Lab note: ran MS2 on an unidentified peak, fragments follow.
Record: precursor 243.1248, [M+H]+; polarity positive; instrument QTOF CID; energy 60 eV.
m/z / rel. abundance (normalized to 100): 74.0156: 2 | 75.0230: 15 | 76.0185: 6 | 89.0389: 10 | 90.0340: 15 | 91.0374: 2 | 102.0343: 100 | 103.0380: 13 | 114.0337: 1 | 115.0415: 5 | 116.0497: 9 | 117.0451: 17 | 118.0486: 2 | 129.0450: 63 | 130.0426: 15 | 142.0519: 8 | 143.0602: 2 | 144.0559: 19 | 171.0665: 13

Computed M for [M+H]+: 243.1248 - 1.0073 = 242.1175
13 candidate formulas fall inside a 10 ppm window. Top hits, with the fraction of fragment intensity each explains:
C10H15FN4O2 -1.6 ppm, 27%
C5H16ClFN8 +2.0 ppm, 12%
C13H14N4O +3.1 ppm, 95%
C11H19N2O2P -3.7 ppm, 21%
best_formula=C13H14N4O ppm_error=+3.1 rdbe=9
MS2 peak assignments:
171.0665 C9H7N4+, loss of C4H8O
144.0559 C8H6N3+, loss of C5H9NO
129.0450 C8H5N2+, loss of C5H10N2O
102.0343 C7H4N+, loss of C6H11N3O
75.0230 C6H3+, loss of C7H12N4O
Assign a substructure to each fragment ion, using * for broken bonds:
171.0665 *n1ncnc1-c1cccc(C#N)c1
144.0559 *c1cccc(-c2ncnn2*)c1
102.0343 *c1cccc(C#N)c1
75.0230 *c1cccc(*)c1
Pretty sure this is CC(C)(O)Cn1ncnc1-c1cccc(C#N)c1 - formula checks out as C13H14N4O.
